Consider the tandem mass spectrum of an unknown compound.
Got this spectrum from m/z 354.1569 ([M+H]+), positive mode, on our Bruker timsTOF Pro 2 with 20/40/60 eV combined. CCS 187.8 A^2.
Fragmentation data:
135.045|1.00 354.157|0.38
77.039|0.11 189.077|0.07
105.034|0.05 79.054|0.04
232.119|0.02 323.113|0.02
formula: C18H19N5O3
smiles: CN(Cc1ccc2c(c1)OCO2)C(=O)c1cn(C)nc1-c1cnn(C)c1
